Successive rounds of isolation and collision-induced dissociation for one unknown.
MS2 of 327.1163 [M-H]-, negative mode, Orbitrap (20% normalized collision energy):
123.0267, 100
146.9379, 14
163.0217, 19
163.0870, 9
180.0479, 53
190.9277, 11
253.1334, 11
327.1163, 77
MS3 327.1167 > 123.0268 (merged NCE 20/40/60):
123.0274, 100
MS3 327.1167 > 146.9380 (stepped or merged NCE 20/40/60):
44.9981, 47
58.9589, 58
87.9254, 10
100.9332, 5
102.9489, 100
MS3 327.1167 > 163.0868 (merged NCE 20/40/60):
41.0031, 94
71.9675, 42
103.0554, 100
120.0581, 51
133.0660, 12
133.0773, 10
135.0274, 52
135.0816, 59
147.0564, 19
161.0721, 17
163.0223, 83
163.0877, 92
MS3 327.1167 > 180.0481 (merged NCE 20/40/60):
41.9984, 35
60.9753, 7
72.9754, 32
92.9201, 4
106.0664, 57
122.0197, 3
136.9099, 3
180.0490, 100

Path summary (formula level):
C18H19N2O2S- -(C11H12N2O2)-> C7H7S-
C18H19N2O2S- -(C9H8OS)-> C9H11N2O-
C18H19N2O2S- -(C9H9NO)-> C9H10NOS-
formula	C18H20N2O2S
smiles	COc1cc(C=NNC(=O)CSc2ccccc2C)ccc1C
